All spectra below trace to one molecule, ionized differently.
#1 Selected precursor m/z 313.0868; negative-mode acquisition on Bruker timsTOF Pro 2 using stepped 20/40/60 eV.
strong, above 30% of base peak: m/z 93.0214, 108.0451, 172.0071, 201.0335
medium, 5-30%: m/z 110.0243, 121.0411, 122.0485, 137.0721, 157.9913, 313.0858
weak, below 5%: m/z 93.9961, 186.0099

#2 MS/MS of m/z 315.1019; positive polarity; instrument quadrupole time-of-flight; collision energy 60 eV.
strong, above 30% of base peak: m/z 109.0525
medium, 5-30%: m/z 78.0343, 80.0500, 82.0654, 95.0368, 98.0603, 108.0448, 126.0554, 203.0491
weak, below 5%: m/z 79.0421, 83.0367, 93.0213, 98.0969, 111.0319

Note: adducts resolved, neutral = 314.0941 from 313.0868 as [M-H]-, 314.0946 from 315.1019 as [M+H]+.
{"formula": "C13H18N2O5S", "fragments": "from the [M+H]+ precursor, 203.0491 C7H11N2O3S+, 126.0554 C6H8NO2+, 109.0525 C6H7NO+, 108.0448 C6H6NO+, 80.0500 C5H6N+", "smiles": "COc1cncc(S(=O)(=O)N(C)C2(C(=O)O)CCCC2)c1"}
